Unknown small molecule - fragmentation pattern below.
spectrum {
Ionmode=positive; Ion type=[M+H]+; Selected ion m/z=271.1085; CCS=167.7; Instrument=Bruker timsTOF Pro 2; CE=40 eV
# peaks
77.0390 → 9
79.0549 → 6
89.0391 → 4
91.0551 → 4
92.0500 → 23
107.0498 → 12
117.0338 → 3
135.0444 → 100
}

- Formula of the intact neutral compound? C15H14N2O3
- SMILES: Cc1cccc(C(=O)NCc2cccc(C(=O)O)c2)n1
- What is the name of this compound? 3-{[(6-methylpyridin-2-yl)formamido]methyl}benzoic acid
